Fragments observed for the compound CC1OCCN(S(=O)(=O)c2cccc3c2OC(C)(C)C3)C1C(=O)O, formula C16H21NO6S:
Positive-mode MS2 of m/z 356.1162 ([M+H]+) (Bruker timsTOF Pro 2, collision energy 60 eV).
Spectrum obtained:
strong (>30%): 91.054 100.076 131.050
medium (5-30%): 98.061 117.070 119.086 132.057 146.072
